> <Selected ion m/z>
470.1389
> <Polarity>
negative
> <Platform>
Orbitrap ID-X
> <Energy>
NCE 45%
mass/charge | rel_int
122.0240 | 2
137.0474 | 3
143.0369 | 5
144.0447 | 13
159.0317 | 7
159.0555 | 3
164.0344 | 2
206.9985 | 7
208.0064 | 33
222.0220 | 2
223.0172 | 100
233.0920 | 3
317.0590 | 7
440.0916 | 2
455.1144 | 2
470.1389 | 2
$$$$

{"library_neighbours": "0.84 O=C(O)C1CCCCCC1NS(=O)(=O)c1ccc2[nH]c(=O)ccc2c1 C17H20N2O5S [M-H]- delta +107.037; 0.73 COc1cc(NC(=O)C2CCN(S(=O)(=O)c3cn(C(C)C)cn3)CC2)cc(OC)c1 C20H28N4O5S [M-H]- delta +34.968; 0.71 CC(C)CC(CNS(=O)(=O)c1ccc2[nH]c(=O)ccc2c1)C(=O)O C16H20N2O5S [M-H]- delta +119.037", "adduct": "[M-H]-", "formula": "C23H25N3O6S", "fragments": "317.0590 C15H13N2O4S-, 223.0172 C9H7N2O3S-, 208.0064 C9H6NO3S-, 137.0474 C7H7NO2-", "groups": "amide, methoxy, sulfonamide, benzene ring, pyridine, piperidine", "smiles": "COc1ccc(NC(=O)C2CCN(S(=O)(=O)c3ccc4[nH]c(=O)ccc4c3)CC2)c(OC)c1"}
